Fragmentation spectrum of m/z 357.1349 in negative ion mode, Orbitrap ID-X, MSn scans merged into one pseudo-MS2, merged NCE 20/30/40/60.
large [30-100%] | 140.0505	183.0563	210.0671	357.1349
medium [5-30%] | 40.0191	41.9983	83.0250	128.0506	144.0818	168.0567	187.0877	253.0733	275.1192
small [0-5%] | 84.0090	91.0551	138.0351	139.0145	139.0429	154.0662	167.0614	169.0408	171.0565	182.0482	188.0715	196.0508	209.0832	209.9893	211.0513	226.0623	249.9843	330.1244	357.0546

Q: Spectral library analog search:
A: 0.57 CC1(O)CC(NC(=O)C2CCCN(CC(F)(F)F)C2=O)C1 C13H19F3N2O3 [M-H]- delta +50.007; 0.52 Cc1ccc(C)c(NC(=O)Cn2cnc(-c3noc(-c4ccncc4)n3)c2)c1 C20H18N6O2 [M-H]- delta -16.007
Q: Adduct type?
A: [M-H]-
Q: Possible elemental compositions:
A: C11H24FN4O6P (+1.2 ppm), C16H18F4N4O (+1.4 ppm), C21H18N4O2 (-2.2 ppm), C13H20ClFN8O (-3.0 ppm), C16H21F3N4S (-4.8 ppm); 40 CHNOPSFCl formulas within 5 ppm
Q: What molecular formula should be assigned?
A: C21H18N4O2
Q: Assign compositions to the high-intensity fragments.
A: 253.0733 C13H9N4O2-, 210.0671 C12H8N3O-, 168.0567 C10H6N3-, 144.0818 C10H10N-, 128.0506 C9H6N-, 83.0250 C3H3N2O-, 41.9983 CNO-, 40.0191 C2H2N-
Q: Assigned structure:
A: O=C(Cc1nnc(-c2ccc3ncccc3c2)o1)NCCc1ccccc1
